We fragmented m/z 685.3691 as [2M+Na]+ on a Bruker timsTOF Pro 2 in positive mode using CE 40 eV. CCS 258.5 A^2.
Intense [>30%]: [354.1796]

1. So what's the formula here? C18H25N3O3
2. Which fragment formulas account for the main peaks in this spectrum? 354.1796 C18H25N3NaO3+
